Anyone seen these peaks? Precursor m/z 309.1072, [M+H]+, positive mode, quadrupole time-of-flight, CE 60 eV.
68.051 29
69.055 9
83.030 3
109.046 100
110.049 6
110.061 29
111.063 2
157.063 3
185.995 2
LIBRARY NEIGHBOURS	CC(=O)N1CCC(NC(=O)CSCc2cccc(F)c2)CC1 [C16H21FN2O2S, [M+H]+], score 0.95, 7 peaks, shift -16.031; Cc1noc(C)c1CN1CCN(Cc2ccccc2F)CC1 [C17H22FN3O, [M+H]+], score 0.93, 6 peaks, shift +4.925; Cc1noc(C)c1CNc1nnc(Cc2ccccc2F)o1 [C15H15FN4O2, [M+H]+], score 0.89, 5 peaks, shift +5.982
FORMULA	C15H17FN2O2S
PRECURSOR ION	C15H18FN2O2S+
FRAGMENTS	109.046 C7H6F+, 68.051 C4H6N+
SMILES	Cc1noc(C)c1CSCC(=O)NCc1ccc(F)cc1
